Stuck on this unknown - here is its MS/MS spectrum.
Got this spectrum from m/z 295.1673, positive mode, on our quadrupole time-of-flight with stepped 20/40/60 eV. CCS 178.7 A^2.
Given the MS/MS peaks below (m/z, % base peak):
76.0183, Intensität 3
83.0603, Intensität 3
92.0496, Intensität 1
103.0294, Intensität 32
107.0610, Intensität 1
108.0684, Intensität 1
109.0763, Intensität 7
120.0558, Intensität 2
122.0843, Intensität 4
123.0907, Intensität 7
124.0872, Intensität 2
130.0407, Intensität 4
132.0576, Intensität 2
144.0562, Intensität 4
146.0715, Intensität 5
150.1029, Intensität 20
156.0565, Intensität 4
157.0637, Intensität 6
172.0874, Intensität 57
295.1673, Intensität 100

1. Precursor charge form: [M+H]+
2. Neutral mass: 294.1593
3. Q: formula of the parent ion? C16H19N6+
4. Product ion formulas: 172.0874 C10H10N3+; 150.1029 C8H12N3+; 103.0294 C6H3N2+
5. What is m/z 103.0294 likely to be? C6H3N2+
6. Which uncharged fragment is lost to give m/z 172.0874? C6H9N3
7. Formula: C16H18N6
8. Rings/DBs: 11
9. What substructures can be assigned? nitrile; pyridine; piperazine; pyrimidine
10. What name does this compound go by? 2-[4-(2,6-dimethylpyrimidin-4-yl)piperazin-1-yl]pyridine-4-carbonitrile
11. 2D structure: Cc1cc(N2CCN(c3cc(C#N)ccn3)CC2)nc(C)n1
